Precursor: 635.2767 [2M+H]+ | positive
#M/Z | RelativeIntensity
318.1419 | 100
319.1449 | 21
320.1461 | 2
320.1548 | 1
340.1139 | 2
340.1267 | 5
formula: C14H18F3N3O2
precursor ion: C28H37F6N6O4+
fragments: 318.1419 C14H19F3N3O2+
instrument: Bruker timsTOF Pro 2
collision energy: 20 eV
ccs: 243.6
